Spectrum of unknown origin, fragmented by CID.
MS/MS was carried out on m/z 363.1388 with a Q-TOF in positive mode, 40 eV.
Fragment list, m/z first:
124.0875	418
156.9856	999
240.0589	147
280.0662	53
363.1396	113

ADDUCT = [M+H]+
PRECURSOR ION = C18H21ClFN4O+
FORMULA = C18H20ClFN4O
RDBE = 10
SMILES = O=C(c1cccc(Cl)c1F)N1CCCCC1c1nnc2n1CCCC2
